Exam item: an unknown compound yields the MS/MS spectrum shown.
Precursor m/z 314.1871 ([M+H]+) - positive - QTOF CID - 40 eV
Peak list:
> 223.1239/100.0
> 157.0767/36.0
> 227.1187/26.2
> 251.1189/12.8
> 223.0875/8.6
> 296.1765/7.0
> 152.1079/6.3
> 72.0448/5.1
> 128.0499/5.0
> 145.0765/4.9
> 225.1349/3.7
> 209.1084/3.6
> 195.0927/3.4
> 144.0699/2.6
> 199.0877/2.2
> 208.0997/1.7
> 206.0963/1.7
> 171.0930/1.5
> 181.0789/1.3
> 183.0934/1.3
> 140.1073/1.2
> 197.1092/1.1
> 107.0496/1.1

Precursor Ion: C18H24N3O2+
Fragments: 227.1187 C14H15N2O+, 223.1239 C15H15N2+, 157.0767 C10H9N2+
Formula: C18H23N3O2
Rdbe: 9
Name: 2-[3-hydroxy-1-(quinolin-2-yl)piperidin-3-yl]-N,N-dimethylacetamide
Smiles: CN(C)C(=O)CC1(O)CCCN(c2ccc3ccccc3n2)C1
